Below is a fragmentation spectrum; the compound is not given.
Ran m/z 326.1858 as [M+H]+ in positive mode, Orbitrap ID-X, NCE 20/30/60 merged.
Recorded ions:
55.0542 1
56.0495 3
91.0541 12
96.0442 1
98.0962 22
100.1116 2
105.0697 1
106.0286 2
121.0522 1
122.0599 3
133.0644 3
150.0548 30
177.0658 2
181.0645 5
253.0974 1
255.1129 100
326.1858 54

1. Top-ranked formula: C19H23N3O2
2. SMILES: O=C(NCc1ccccc1)c1ccc(=O)n(CCN2CCCC2)c1
3. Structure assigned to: N-BENZYL-6-OXO-1-[2-(PYRROLIDIN-1-YL)ETHYL]-1,6-DIHYDROPYRIDINE-3-CARBOXAMIDE
